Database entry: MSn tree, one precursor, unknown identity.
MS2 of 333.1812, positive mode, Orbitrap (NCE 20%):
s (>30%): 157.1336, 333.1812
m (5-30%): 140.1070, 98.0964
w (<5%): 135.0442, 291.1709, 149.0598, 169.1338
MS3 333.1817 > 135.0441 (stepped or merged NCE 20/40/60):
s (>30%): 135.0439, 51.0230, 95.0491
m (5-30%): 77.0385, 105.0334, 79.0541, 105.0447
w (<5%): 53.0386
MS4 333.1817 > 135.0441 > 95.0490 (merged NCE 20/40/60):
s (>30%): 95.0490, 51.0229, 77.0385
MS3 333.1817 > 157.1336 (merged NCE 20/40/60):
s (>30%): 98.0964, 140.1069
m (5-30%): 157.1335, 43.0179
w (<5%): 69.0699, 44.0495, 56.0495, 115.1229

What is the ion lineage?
C18H25N2O4+ -(C10H18N2O2)-> C8H7O2+ -(C2O)-> C6H7O+
C18H25N2O4+ -(C10H8O3)-> C8H17N2O+
Adduct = [M+H]+
Formula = C18H24N2O4
Smiles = CC(=O)N1CCC(CNC(=O)CCc2cccc3c2OCO3)CC1
